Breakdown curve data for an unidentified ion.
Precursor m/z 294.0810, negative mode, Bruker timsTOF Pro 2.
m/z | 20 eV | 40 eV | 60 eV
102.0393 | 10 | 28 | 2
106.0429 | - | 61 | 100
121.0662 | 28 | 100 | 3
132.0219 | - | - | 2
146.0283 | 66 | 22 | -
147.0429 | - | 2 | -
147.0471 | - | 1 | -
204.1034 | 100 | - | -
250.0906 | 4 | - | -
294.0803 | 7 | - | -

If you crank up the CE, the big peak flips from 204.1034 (C12H14NO2-) to 106.0429 (C7H6O-).
Q: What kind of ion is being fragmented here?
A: [M-H]-
Q: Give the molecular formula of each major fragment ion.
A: 204.1034 C12H14NO2-; 146.0283 C5H8NO2S-; 121.0662 C8H9O-; 106.0429 C7H6O-; 102.0393 C4H8NS-
Q: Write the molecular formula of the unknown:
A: C14H17NO4S
Q: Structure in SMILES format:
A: COc1cccc(CC(=O)NC2(C(=O)O)CCSC2)c1
